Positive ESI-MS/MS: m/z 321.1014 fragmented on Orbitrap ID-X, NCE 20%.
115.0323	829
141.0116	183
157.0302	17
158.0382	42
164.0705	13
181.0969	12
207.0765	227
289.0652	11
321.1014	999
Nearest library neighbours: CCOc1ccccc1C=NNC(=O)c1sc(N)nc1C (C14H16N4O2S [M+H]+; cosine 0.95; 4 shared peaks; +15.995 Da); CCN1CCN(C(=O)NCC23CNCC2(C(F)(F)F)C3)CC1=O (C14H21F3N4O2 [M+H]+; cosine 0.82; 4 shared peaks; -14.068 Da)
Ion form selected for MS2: [M+H]+
So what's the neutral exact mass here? 320.0943
Candidate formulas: C14H16N4O3S (-0.6 ppm), C12H18FN2O5P (+1.2 ppm), C7H22ClN6O2PS (-3.1 ppm); 38 CHNOPSFCl formulas within 5 ppm
Proposed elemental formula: C14H16N4O3S
Proposed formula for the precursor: C14H17N4O3S+
Which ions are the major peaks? 207.0765 C10H11N2O3+; 141.0116 C5H5N2OS+; 115.0323 C4H7N2S+
Suggested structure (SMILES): COc1cccc(C=NNC(=O)c2sc(N)nc2C)c1OC
